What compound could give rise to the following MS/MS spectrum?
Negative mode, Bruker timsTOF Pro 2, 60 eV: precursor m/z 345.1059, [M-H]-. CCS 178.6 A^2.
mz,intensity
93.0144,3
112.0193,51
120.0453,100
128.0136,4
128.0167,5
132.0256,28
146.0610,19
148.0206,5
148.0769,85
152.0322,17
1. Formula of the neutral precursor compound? C18H16F2N2O3
2. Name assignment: 2,4-difluoro-N-[2-(8-hydroxy-1,2,3,4-tetrahydroquinolin-1-yl)-2-oxoethyl]benzamide
3. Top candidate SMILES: O=C(NCC(=O)N1CCCc2cccc(O)c21)c1ccc(F)cc1F
